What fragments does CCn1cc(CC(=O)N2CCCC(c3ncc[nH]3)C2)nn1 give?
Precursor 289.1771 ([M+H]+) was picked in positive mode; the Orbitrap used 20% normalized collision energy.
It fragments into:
|mass/charge|RA|
|:---|:---|
|110.0600|25.8|
|138.0662|12.5|
|150.1025|2.8|
|152.1181|45.2|
|178.0976|4.5|
|188.1182|2.5|
|206.1289|2.7|
|261.1710|4.1|
|289.1771|100.0|
